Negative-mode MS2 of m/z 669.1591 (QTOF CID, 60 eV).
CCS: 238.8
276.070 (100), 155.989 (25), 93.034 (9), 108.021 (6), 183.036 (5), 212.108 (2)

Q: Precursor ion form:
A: [2M-H]-
Q: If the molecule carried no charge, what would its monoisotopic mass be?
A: 335.0827
Q: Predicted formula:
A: C16H17NO5S
Q: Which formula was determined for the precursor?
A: C32H33N2O10S2-
Q: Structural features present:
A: carboxylic acid; aniline nitrogen; sulfonamide; benzene ring
Q: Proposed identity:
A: 2-{4-[(3,4-dimethylphenyl)sulfamoyl]phenoxy}acetic acid
Q: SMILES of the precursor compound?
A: c1(S(=O)(=O)Nc2ccc(C)c(C)c2)ccc(OCC(=O)O)cc1
